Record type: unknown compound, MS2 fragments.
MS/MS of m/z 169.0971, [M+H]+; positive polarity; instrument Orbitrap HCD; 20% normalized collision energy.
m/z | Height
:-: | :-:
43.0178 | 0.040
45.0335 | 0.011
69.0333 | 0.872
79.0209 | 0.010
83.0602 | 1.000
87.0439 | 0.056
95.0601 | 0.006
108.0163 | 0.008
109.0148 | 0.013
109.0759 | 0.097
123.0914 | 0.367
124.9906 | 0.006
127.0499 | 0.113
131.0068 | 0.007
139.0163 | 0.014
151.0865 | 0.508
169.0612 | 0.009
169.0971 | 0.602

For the [M+H]+ case the neutral comes to 169.0971 - 1.0073 = 168.0898 Da.
Formula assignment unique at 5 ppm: C8H12N2O2 (err -0.3 ppm, RDBE 4).
How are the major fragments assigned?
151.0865 C8H11N2O+, loss of water (H2O)
123.0914 C7H11N2+, loss of formic acid (or H2O + CO) (CH2O2)
109.0759 C6H9N2+, loss of C2H4O2
87.0439 C4H7O2+, loss of C4H6N2
83.0602 C4H7N2+, loss of C4H6O2
69.0333 C4H5O+, loss of C4H8N2O
43.0178 C2H3O+, loss of C6H10N2O
Proposed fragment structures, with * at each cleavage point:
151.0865 *C(=O)C(C)Cn1ccc(C)n1
123.0914 *C(C)Cn1ccc(C)n1
87.0439 *CC(C)C(=O)O
83.0602 *n1ccc(C)n1
Pretty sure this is Cc1ccn(CC(C)C(=O)O)n1 - formula checks out as C8H12N2O2.
